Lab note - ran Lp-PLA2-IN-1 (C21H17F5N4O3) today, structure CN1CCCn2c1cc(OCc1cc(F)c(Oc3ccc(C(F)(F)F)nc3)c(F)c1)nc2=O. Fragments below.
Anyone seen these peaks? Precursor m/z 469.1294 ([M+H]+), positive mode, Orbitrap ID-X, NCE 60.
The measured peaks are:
- below 5%: 124.019, 152.031, 162.036, 174.028
- 5-30%: 104.013, 114.035, 127.035, 142.030, 143.030, 144.026, 191.054, 220.037, 248.032, 258.054, 268.038
- above 30% of base peak: 146.021, 164.032, 240.043, 260.050, 288.045
